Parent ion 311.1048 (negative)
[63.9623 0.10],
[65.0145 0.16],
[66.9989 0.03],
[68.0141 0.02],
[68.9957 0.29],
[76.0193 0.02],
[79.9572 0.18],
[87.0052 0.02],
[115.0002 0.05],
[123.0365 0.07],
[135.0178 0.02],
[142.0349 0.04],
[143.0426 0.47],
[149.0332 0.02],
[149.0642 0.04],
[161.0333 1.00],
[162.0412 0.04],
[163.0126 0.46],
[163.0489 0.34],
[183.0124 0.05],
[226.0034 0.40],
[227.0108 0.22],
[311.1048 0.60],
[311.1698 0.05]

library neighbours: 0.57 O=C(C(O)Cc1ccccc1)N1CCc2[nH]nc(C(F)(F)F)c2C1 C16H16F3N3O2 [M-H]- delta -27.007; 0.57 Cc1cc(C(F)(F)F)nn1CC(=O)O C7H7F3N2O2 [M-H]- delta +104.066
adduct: [M-H]-
formula: C12H19F3N2O2S
fragments: 226.0034 C6H5F3N2O2S-; 163.0489 C6H6F3N2-; 161.0333 C6H4F3N2-; 143.0426 C6H5F2N2-; 68.9957 CF3-
smiles: CC(C)C(C)(C)S(=O)(=O)Cc1cc(C(F)(F)F)nn1C
instrument: Orbitrap ID-X, MSn scans merged into one pseudo-MS2
collision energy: stepped or merged NCE 20/30/40/60
